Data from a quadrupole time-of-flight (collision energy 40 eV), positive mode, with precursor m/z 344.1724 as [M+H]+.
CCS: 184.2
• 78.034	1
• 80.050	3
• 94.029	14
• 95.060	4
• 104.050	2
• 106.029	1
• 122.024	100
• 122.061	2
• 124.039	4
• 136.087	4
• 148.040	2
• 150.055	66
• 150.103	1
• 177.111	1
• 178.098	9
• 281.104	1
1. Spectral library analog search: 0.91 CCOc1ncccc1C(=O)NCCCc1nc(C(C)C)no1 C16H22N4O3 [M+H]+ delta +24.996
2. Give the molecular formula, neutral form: C17H21N5O3
3. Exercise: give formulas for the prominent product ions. 150.055 C8H8NO2+; 122.024 C6H4NO2+; 94.029 C5H4NO+
4. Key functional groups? amide; lactam; pyridine; pyrazole
5. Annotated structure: CCOc1ncccc1C(=O)NC1CCC(=O)NC1c1ccnn1C
